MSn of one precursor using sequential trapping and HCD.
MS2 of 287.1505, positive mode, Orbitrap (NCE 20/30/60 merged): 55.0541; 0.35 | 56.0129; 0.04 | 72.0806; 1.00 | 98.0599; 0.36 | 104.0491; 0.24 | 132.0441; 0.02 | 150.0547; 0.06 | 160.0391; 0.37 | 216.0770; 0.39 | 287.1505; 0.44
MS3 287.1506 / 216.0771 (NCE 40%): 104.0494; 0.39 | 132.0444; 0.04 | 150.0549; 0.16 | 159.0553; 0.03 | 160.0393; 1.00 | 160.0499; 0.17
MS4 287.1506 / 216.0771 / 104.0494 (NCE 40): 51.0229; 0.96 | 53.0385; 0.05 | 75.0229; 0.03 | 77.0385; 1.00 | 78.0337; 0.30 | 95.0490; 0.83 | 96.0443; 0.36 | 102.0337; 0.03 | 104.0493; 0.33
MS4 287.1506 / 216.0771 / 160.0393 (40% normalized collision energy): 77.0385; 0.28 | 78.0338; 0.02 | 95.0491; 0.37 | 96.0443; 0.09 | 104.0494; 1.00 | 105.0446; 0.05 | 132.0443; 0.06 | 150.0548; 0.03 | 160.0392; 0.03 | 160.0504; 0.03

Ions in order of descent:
C15H19N4O2+, minus C4H9N gives C11H10N3O2+, minus C4H4N2O2 gives C7H6N+
C15H19N4O2+, minus C4H9N gives C11H10N3O2+, minus C2H4N2 gives C9H6NO2+
Q: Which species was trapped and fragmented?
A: [M+H]+
Q: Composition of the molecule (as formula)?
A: C15H18N4O2
Q: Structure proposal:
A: Cc1noc(-c2ccc(C)c(NC(=O)N3CCCC3)c2)n1
